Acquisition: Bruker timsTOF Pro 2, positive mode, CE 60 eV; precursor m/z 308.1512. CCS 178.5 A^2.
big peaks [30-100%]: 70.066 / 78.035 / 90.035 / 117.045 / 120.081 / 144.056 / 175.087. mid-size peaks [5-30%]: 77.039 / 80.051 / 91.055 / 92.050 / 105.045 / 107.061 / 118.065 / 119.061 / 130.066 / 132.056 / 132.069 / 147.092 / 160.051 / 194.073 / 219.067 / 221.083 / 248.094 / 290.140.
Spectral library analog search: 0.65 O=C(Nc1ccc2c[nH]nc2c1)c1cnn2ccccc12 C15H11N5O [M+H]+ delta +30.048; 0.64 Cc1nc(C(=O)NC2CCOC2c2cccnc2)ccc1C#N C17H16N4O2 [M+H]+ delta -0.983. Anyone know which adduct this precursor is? [M+H]+. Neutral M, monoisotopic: 307.1433. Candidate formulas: C14H26FNOS2 (-0.2 ppm), C17H17N5O (+2.0 ppm), C17H25NS2 (+3.5 ppm), C9H21F4N5S (-4.7 ppm), C12H17F4N5 (+6.2 ppm); 25 CHNOPSFCl formulas within 10 ppm. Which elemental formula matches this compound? C17H17N5O. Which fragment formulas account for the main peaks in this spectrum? 175.087 C10H11N2O+; 144.056 C8H6N3+; 117.045 C7H5N2+; 90.035 C6H4N+; 78.035 C5H4N+. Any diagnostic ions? 70.066 = pyrrolinium (proline/pyrrolidine immonium). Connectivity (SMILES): O=C(Nc1cccc2[nH]cnc12)c1ccc(N2CCCC2)nc1. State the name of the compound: N-(1H-1,3-benzodiazol-4-yl)-6-(pyrrolidin-1-yl)pyridine-3-carboxamide.
